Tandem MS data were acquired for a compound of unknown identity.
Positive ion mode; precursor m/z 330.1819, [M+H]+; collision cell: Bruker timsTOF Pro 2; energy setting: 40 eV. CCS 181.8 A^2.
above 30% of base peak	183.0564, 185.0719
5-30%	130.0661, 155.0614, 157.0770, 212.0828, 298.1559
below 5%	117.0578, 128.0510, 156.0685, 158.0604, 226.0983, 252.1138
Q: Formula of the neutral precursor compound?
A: C18H23N3O3
Q: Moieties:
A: amide; methoxy; benzene ring; pyrazole
Q: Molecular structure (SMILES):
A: CCOC1(C)CN(C(=O)c2cnn(-c3ccccc3)c2COC)C1
